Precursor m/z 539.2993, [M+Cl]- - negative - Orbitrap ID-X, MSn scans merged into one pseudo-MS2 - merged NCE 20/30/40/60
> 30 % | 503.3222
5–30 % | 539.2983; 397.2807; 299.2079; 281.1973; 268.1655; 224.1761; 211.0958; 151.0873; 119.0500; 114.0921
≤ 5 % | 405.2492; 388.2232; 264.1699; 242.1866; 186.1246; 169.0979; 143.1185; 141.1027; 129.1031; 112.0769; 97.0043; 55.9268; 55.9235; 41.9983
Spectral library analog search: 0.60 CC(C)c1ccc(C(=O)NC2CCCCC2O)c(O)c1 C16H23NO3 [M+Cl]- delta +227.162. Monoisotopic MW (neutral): 504.3312. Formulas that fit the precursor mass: C22H44F4N4O4 (+0.1 ppm), C21H45N8O4P (-0.5 ppm), C27H44N4O5 (-2.5 ppm), C23H48N6O2S2 (+3.7 ppm), C24H45FN4O6 (-4.8 ppm); 48 CHNOPSFCl formulas within 5 ppm. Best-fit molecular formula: C27H44N4O5. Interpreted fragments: 503.3222 C27H43N4O5-, 397.2807 C20H37N4O4-, 299.2079 C14H27N4O3-, 281.1973 C14H25N4O2-, 268.1655 C13H22N3O3-, 224.1761 C12H22N3O-, 119.0500 C8H7O-, 114.0921 C6H12NO-. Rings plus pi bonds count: 8. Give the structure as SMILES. CCCCCC(=O)NC(Cc1ccc(O)cc1)C(=O)NC(C(=O)NCCCCCC(N)=O)C(C)CC. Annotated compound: dihexa.
